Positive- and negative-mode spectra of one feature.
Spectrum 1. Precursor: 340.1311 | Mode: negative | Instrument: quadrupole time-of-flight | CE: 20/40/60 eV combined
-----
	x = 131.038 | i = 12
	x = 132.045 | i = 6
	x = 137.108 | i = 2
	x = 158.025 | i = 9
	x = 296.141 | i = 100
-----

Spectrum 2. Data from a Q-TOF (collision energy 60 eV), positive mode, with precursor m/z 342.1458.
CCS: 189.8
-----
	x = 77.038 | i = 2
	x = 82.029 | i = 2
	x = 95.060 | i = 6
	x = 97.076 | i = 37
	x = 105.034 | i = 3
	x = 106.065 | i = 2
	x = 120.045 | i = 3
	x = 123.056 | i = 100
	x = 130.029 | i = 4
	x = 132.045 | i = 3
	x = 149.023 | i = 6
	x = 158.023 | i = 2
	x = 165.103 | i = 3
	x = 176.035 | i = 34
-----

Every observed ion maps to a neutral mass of 341.1384 from 340.1311 as [M-H]-; 341.1385 from 342.1458 as [M+H]+.
1. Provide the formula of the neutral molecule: C18H19N3O4
2. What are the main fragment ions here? from the [M-H]- precursor, 296.141 C17H18N3O2-, 158.025 C9H4NO2-, 132.045 C8H6NO-, 131.038 C8H5NO-
3. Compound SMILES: CCCn1nc(C)c(C(=O)Nc2ccc3oc(C(=O)O)cc3c2)c1C
